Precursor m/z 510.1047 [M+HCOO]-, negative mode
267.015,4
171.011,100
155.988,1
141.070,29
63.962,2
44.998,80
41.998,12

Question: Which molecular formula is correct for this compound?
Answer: C25H23NO4S2
Question: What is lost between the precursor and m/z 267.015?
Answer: C14H13NO3
Question: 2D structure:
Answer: N(CC(c1cccs1)S(=O)(=O)c1ccc(OC)cc1)C(=O)Cc1cccc2ccccc12
Question: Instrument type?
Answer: Orbitrap ID-X
Question: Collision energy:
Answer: 60% (normalized)
